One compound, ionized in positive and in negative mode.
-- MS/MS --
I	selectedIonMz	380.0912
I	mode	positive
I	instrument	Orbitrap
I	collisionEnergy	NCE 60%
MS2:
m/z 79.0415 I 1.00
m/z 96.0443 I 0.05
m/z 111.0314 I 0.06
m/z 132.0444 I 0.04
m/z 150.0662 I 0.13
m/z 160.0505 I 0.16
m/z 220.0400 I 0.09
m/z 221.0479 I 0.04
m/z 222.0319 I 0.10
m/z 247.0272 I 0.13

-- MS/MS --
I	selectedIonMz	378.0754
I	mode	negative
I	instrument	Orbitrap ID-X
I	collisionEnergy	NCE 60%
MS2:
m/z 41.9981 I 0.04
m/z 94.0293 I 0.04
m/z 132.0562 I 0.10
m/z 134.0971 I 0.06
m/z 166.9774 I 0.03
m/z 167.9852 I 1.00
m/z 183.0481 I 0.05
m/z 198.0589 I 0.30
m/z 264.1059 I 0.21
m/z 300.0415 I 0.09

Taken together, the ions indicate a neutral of 379.0839 from 380.0912 as [M+H]+; 379.0827 from 378.0754 as [M-H]-.
{"formula": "C19H14ClN5O2", "fragments": "from the [M+H]+ precursor, 247.0272 C12H8ClN2O2+; 221.0479 C11H10ClN2O+; 160.0505 C8H6N3O+; 96.0443 C5H6NO+; 79.0415 C5H5N+", "smiles": "Cc1[nH]nc2ncc(C(=O)Nc3ccc(Oc4ccncc4)c(Cl)c3)cc12"}
